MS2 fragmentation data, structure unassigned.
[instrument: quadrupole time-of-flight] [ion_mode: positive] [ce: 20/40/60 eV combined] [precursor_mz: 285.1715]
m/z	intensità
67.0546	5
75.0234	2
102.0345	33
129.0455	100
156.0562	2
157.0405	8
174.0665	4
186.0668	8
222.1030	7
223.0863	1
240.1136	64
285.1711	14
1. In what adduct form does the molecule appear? [M+H]+
2. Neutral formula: C16H20N4O
3. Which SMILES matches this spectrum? CN(C)C(CNC(=O)c1cnc2ccccc2n1)C1CC1
4. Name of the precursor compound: N-[2-cyclopropyl-2-(dimethylamino)ethyl]quinoxaline-2-carboxamide
